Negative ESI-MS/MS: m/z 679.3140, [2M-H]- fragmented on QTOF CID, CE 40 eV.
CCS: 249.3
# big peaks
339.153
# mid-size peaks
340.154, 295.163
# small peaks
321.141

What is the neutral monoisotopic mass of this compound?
340.1598
Which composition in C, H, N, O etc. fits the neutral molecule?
C17H22F2N2O3
For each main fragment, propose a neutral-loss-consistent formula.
339.153 C17H21F2N2O3-; 295.163 C16H21F2N2O-
Any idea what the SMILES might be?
C(=O)(CC(C)(C)CC(=O)O)NC1CCN(c2ccc(F)cc2F)C1
